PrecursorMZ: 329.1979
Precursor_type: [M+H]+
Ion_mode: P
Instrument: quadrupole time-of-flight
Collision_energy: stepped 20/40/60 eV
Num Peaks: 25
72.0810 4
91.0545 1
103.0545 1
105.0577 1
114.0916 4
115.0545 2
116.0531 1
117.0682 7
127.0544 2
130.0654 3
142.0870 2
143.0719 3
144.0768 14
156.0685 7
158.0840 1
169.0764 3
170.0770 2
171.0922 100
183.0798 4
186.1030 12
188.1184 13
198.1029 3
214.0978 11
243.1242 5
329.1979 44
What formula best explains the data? C18H24N4O2
Best-matching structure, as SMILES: CC(=O)NC(C(=O)NC(C)c1ccc(-n2ccnc2)cc1)C(C)C
